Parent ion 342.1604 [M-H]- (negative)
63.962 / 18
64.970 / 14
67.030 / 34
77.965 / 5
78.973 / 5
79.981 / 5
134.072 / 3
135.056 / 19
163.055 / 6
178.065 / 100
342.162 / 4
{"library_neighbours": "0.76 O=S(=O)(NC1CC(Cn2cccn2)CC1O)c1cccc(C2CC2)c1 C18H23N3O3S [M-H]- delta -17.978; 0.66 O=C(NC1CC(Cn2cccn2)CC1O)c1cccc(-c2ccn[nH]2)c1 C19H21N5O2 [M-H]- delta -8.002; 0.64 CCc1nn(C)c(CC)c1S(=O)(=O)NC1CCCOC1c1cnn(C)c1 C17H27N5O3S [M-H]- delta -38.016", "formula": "C14H25N5O3S", "fragments": "178.065 C5H12N3O2S-, 135.056 C7H7N2O-, 67.030 C3H3N2-", "groups": "alcohol; tertiary amine; sulfonamide; piperazine; pyrazole", "smiles": "CN1CCN(S(=O)(=O)NC2CC(Cn3cccn3)CC2O)CC1", "instrument": "Orbitrap ID-X", "collision_energy": "NCE 45%"}
